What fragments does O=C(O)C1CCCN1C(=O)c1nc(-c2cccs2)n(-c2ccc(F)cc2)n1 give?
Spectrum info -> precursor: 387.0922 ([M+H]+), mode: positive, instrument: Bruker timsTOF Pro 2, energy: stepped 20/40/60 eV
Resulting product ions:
mz  RA  ion
83.0298  76
95.0298  105  C6H4F+
123.0362  32
135.0020  36
135.0362  299
163.0312  20
272.0300  999  C13H7FN3OS+
290.0403  151
341.0874  379  C17H14FN4OS+
387.0924  731  C18H16FN4O3S+
Collision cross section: 188.7
